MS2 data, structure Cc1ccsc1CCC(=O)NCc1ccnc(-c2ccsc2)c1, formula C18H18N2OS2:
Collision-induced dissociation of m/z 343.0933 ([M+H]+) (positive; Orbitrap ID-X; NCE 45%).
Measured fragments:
STRONG, >30% at m/z 111.026; 175.045; 189.048; 191.063; 343.093.
MEDIUM, 5-30% at m/z 125.042; 162.037; 174.037; 190.056; 202.032.
